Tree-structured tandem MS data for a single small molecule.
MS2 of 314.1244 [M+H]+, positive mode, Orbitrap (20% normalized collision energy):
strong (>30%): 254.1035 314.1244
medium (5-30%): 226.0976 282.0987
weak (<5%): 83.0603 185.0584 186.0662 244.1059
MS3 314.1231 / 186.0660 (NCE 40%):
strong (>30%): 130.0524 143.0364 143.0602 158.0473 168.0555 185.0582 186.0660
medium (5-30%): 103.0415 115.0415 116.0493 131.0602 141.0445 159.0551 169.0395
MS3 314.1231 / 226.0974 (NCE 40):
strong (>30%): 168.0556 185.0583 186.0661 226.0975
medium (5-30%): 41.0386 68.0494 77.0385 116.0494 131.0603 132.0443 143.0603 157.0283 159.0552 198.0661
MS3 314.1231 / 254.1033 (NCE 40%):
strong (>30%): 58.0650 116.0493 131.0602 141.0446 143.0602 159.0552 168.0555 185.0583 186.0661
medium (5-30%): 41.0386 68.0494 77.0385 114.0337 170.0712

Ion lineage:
C15H16N5O3+, minus C2H4O2 gives C13H12N5O+
{"formula": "C15H15N5O3", "smiles": "CCC(C(=O)OC)n1cnc2c(nnn2-c2ccccc2)c1=O"}
